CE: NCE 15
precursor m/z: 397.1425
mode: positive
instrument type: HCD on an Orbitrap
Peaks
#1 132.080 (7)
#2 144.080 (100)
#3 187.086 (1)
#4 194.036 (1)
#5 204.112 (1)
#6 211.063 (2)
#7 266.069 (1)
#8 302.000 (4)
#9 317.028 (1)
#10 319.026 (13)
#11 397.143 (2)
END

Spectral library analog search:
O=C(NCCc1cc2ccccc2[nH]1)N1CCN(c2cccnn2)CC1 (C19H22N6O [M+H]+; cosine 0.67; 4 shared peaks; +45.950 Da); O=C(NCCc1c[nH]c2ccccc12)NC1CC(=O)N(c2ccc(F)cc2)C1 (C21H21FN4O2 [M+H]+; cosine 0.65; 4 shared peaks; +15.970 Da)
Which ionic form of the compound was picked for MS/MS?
[M+H]+
Formulas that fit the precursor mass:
C21H21ClN4O2 (-0.2 ppm), C17H27F2O4PS (+4.2 ppm), C10H22FN10O2PS (-4.4 ppm), C18H21FN2O7 (+4.9 ppm); 84 CHNOPSFCl formulas within 5 ppm
Identify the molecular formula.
C21H21ClN4O2
Major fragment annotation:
144.080 C10H10N+, 132.080 C9H10N+
Canonical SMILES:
Cc1cc2cc(CNC(=O)NC3CC(=O)N(c4ccc(Cl)cc4)C3)ccc2[nH]1
